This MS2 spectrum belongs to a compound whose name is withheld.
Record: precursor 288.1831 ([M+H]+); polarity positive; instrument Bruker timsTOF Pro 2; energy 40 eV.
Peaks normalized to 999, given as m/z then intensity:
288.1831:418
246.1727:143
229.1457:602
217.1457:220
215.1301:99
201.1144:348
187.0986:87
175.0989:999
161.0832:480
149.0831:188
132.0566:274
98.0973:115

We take [M+H]+, so the intact neutral weighs 288.1831 - 1.0073 = 287.1758 Da.
My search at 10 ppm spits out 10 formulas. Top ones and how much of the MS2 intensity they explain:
C12H22FN5O2 +0.2 ppm, 100%
C13H26N3O2P -1.5 ppm, 100%
C14H26ClN3O -2.1 ppm, 100%
C15H21N5O +4.2 ppm, 100%
C10H21F4N5 +8.8 ppm, 33%
Tied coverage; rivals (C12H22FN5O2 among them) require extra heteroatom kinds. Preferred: C15H21N5O, +4.2 ppm, RDBE 8.
Fragment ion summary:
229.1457 C13H17N4+, loss of C2H5NO
217.1457 C12H17N4+, loss of C3H5NO
201.1144 C11H13N4+, loss of C4H9NO
175.0989 C9H11N4+, loss of C6H11NO
161.0832 C8H9N4+, loss of C7H13NO
149.0831 C7H9N4+, loss of C8H13NO
132.0566 C7H6N3+, loss of C8H16N2O
Thus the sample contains N-[(1-{2-methyl-7H-pyrrolo[2,3-d]pyrimidin-4-yl}piperidin-3-yl)methyl]acetamide (C15H21N5O), drawn as CC(=O)NCC1CCCN(c2nc(C)nc3[nH]ccc23)C1.
Can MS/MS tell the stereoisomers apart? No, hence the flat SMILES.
